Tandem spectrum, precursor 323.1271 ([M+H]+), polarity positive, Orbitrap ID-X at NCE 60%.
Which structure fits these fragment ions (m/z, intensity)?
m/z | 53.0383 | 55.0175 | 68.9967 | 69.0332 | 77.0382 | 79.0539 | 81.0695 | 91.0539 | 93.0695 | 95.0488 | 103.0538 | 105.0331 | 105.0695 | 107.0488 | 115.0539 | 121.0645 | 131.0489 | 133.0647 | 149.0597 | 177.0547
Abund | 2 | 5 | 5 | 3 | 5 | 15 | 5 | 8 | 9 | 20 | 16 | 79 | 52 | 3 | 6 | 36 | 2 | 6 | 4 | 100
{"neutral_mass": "322.1205", "precursor_ion": "C20H19O4+", "fragments": "177.0547 C10H9O3+, 121.0645 C8H9O+, 105.0695 C8H9+, 105.0331 C7H5O+, 103.0538 C8H7+, 93.0695 C7H9+, 91.0539 C7H7+, 79.0539 C6H7+", "diagnostic_ions": "105.0331 = benzoyl, 77.0382 = phenyl", "formula": "C20H18O4", "rdbe": "12", "class": "Organic oxygen compounds > Organooxygen compounds", "groups": "ketone; benzene ring", "smiles": "CCC(Oc1ccc2c(C)cc(=O)oc2c1)C(=O)c1ccccc1"}
